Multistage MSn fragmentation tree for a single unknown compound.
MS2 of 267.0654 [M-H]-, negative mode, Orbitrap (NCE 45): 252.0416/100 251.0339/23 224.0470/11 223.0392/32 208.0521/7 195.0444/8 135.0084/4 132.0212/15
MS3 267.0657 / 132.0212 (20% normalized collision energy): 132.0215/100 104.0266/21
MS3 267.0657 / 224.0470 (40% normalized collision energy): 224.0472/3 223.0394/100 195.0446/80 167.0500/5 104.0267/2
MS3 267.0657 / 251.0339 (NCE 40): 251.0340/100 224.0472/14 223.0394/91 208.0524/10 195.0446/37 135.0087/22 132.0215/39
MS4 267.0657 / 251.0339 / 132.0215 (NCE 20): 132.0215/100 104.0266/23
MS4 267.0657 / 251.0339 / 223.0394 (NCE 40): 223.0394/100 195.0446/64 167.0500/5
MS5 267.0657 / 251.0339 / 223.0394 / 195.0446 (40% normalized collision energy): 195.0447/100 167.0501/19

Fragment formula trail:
C16H11O4-, minus C8H7O2 gives C8H4O2-
C16H11O4-, minus C2H3O gives C14H8O3-
C16H11O4-, minus CH4 gives C15H7O4-, minus C7H3O2 gives C8H4O2-
C16H11O4-, minus CH4 gives C15H7O4-, minus CO gives C14H7O3-, minus CO gives C13H7O2-
Formula	C16H12O4
Class	Phenylpropanoids and polyketides > Isoflavonoids > O-methylated isoflavonoids
Np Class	Shikimates and Phenylpropanoids / Isoflavonoids
Smiles	COc1ccc(-c2coc3cc(O)ccc3c2=O)cc1
Name	formononetin
Main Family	Fabaceae
